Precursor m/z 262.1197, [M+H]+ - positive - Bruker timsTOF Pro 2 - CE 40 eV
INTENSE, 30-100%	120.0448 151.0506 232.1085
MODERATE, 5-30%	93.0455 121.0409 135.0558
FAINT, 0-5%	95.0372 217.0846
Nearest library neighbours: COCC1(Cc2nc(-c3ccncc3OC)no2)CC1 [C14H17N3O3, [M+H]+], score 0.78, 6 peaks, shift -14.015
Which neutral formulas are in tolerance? C8H18F3N3OS (+0.6 ppm), C13H15N3O3 (+4.1 ppm), C7H17F2N3O5 (-4.6 ppm), C10H19N3O3S (-8.8 ppm), C8H15F4N3O2 (+9.1 ppm); 16 CHNOPSFCl formulas within 10 ppm
Neutral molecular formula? C13H15N3O3
Elucidated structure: CCC1(c2nc(-c3ccncc3OC)no2)COC1
Title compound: 4-[5-(3-ethyloxetan-3-yl)-1,2,4-oxadiazol-3-yl]-3-methoxypyridine
